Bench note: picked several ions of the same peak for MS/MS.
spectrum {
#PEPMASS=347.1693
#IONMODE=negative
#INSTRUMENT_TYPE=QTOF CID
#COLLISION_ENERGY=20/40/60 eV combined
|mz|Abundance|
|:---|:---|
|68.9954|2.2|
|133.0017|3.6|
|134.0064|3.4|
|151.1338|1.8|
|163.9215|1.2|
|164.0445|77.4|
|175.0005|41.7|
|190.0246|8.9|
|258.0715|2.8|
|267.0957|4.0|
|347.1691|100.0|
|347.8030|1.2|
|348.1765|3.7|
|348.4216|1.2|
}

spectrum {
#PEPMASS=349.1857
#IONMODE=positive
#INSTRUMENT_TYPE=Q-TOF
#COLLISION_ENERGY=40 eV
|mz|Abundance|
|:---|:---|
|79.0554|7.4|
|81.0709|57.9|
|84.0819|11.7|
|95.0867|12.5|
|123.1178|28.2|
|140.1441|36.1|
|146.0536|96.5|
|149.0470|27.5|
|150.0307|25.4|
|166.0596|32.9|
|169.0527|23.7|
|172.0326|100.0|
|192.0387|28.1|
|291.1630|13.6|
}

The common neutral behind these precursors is 348.1766 from 347.1693 as [M-H]-, 348.1784 from 349.1857 as [M+H]+.
Write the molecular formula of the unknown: C15H23F3N4O2. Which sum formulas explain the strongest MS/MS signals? from the [M+H]+ precursor, 192.0387 C6H5F3N3O+; 166.0596 C5H7F3N3+; 140.1441 C9H18N+; 123.1178 C9H15+; 81.0709 C6H9+. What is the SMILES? n1(C)cc(NC(=O)N2CCCC2(CO)CC(C)C)c(C(F)(F)F)n1. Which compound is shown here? 2-(hydroxymethyl)-N-[1-methyl-3-(trifluoromethyl)-1H-pyrazol-4-yl]-2-(2-methylpropyl)pyrrolidine-1-carboxamide.
